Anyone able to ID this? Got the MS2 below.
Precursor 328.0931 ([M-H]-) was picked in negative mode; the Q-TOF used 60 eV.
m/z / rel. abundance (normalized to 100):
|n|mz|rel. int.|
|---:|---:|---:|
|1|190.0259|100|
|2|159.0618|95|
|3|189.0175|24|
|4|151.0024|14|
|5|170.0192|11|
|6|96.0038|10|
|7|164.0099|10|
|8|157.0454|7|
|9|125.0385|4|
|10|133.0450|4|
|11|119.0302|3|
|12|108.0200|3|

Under [M-H]-, neutral M equals 328.0931 + 1.0073 = 329.1004 Da.
60 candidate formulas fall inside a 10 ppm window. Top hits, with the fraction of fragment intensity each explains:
C17H16FN3OS +1.7 ppm, 100%
C14H17F2N3O2S -1.8 ppm, 100%
C15H21FNO2PS -3.3 ppm, 100%
C14H14F3N3O3 +5.0 ppm, 100%
C10H13F2N9S +6.4 ppm, 100%
Fragments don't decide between C17H16FN3OS and C14H14F3N3O3 here. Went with C17H16FN3OS (+1.7 ppm, RDBE 11).
Fragments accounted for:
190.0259 C11H7FS-, loss of C6H8N3O
189.0175 C11H6FS-, loss of C6H9N3O
108.0200 C4H2N3O-, loss of C13H13FS
Annotation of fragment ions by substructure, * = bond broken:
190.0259 *c1cc(-c2ccc(F)cc2)c(C)s1
189.0175 *c1cc(-c2ccc(F)cc2)c(C)s1
108.0200 *C(=O)Nc1cnn(*)c1
Identified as CCn1cc(NC(=O)c2cc(-c3ccc(F)cc3)c(C)s2)cn1 (molecular formula C17H16FN3OS).
